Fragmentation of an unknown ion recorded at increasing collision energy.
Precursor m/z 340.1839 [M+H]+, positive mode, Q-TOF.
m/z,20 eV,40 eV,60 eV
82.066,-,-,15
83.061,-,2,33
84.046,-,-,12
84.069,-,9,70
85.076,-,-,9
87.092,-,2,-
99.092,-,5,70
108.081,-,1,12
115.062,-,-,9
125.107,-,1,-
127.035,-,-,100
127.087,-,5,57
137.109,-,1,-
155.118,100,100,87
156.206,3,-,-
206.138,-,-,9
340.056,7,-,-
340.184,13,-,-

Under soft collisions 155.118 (C8H15N2O+) leads; under hard collisions 127.035 (C7H5F2+) leads.
Q: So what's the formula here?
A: C17H23F2N3O2
Q: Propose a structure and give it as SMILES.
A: CN(Cc1ccc(F)cc1F)C(=O)C1(N2CCNCC2)CCOC1
